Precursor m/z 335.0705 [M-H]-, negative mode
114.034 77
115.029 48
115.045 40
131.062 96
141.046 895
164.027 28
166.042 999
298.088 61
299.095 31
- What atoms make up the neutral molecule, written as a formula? C18H13ClN4O
- Assign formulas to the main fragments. 141.046 C9H5N2-; 131.062 C8H7N2-; 115.029 C7H3N2-
- Give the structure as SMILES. Cc1cccc2c(=O)[nH]c(C(Cl)=Cc3cnn4ccccc34)nc12
- Which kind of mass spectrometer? Bruker timsTOF Pro 2
- Energy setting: 60 eV
- Collision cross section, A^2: 174.9
